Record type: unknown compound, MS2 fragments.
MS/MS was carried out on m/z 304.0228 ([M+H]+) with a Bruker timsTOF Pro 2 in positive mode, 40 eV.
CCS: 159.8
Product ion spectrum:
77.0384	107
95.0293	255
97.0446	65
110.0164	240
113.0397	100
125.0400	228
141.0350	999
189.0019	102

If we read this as [M+H]+, the neutral should be 304.0228 - 1.0073 = 303.0155 Da.
Neutral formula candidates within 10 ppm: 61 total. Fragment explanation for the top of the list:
C12H5F4NO4 +0.2 ppm, 100%
C9H9N3O7S -2.0 ppm, 100%
C10H10FN3O3S2 +2.5 ppm, 100%
C9H6F5NO5 -3.6 ppm, 100%
Tie-break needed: C10H10FN3O3S2 = C12H5F4NO4 on fragment coverage. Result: C10H10FN3O3S2 (+2.5 ppm, RDBE 7).
Reading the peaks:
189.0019 C7H6FO3S+, loss of C3H5N3S
125.0400 C7H6FO+, loss of C3H5N3O2S2
113.0397 C6H6FO+, loss of C4H5N3O2S2
97.0446 C6H6F+, loss of C4H5N3O3S2
95.0293 C6H4F+, loss of C4H7N3O3S2
77.0384 C6H5+, loss of C4H6FN3O3S2; phenyl
For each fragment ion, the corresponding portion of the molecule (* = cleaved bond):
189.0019 *S(=O)(=O)c1ccc(OC)cc1F
125.0400 *c1ccc(OC)cc1F
113.0397 *Oc1ccc(*)c(F)c1
97.0446 *c1ccc(*)c(F)c1
All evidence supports C10H10FN3O3S2 with the connectivity COc1ccc(S(=O)(=O)Nc2nnc(C)s2)c(F)c1.
